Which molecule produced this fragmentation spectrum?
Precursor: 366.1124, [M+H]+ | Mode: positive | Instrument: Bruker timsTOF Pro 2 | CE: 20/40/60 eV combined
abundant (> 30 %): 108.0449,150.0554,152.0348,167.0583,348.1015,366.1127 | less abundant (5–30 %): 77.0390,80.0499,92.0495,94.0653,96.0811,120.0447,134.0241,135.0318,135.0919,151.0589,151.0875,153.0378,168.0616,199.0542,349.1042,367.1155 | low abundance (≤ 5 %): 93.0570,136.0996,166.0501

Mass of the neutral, [M+H]+ basis: 366.1124 - 1.0073 = 365.1051 Da
Taking C16H19N3O5S from the 108 candidates at 10 ppm (+1.6 ppm error, RDBE 9).
Taking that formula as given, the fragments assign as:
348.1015 C16H18N3O4S+, loss of water (H2O)
152.0348 C7H6NO3+, loss of C9H14N2O2S
150.0554 C8H8NO2+, loss of C8H12N2O3S
135.0919 C8H11N2+, loss of C8H9NO5S
135.0318 C7H5NO2+, loss of C9H15N2O3S
108.0449 C6H6NO+, loss of C10H14N2O4S
96.0811 C6H10N+, loss of C10H10N2O5S
94.0653 C6H8N+, loss of C10H12N2O5S
92.0495 C6H6N+, loss of C10H14N2O5S
Structural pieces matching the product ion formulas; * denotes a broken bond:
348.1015 *C(=O)c1cc(NS(=O)(=O)c2cn3c(n2)CCCC3C)ccc1OC
152.0348 *Nc1ccc(O*)c(C(=O)O)c1
150.0554 *Nc1ccc(OC)c(C(*)=O)c1
135.0919 *c1cn2c(n1)CCCC2C
Formula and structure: C16H19N3O5S; COc1ccc(NS(=O)(=O)c2cn3c(n2)CCCC3C)cc1C(=O)O
